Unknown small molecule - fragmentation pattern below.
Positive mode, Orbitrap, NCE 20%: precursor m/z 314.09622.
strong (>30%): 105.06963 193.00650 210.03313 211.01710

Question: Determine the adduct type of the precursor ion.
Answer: [M+H]+
Question: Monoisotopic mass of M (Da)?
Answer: 313.0885
Question: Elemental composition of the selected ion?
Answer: C16H16N3O2S+
Question: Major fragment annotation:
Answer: 210.03313 C8H8N3O2S+; 193.00650 C8H5N2O2S+; 105.06963 C8H9+
Question: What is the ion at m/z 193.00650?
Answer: C8H5N2O2S+
Question: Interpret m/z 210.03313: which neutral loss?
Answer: C8H8
Question: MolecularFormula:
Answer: C16H15N3O2S
Question: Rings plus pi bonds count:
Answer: 11
Question: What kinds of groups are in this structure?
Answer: amide; benzene ring; thiazole; pyrimidine
Question: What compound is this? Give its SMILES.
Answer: Cc1csc2ncc(C(=O)NC(C)c3ccccc3)c(=O)n12
Question: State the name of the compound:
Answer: 3-methyl-5-oxo-N-(1-phenylethyl)-5H-thiazolo[3,2-a]pyrimidine-6-carboxamide
